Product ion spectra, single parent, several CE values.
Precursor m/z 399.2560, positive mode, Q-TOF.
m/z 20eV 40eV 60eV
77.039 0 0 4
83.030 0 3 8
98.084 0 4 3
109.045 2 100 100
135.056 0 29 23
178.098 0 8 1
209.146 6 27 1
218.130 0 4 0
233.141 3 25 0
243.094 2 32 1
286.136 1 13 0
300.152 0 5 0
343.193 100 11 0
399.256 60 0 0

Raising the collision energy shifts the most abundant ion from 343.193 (C19H24FN4O+) to 109.045 (C7H6F+).
Adduct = [M+H]+
Fragments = 343.193 C19H24FN4O+; 286.136 C16H17FN3O+; 233.141 C12H17N4O+; 209.146 C12H18FN2+; 135.056 C7H7N2O+; 109.045 C7H6F+
Formula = C23H31FN4O
Smiles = CC1CN(Cc2ccc(F)cc2)CCN1C(=O)c1cc(C2CC2)n(C(C)(C)C)n1
